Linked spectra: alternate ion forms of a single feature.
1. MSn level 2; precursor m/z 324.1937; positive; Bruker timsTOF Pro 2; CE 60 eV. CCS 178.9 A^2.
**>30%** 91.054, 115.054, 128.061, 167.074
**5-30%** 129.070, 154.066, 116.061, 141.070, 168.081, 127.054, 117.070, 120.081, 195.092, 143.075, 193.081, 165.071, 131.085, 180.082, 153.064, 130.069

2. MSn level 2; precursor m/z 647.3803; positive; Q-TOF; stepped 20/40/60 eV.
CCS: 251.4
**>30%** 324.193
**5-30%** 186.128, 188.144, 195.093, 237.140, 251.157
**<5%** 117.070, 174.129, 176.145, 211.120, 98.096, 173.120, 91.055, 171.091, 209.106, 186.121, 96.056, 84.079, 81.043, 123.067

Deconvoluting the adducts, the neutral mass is 323.1864 from 324.1937 as [M+H]+, 323.1865 from 647.3803 as [2M+H]+.
Formula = C17H21N7
Fragments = from the [M+H]+ precursor, 141.070 C11H9+, 129.070 C10H9+, 128.061 C10H8+, 115.054 C9H7+, 91.054 C7H7+
Smiles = CN1CCCC(CNc2ccc3nnnn3n2)C1c1ccccc1
Name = N-{[(2S,3R)-1-methyl-2-phenylpiperidin-3-yl]methyl}-[1,2,3,4]tetrazolo[1,5-b]pyridazin-6-amine
